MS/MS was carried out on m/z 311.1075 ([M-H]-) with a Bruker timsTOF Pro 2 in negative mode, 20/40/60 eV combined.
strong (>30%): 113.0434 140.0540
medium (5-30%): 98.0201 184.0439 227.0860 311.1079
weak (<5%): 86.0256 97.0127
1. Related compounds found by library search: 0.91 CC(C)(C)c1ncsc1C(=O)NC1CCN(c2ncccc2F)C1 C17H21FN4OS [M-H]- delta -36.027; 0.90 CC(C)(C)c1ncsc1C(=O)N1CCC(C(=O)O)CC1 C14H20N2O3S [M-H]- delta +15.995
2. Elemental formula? C14H20N2O4S
3. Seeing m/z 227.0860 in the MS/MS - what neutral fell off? C4H4O2
4. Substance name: 2-[4-(4-tert-butyl-1,3-thiazole-5-carbonyl)morpholin-2-yl]acetic acid
5. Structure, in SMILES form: CC(C)(C)c1ncsc1C(=O)N1CCOC(CC(=O)O)C1
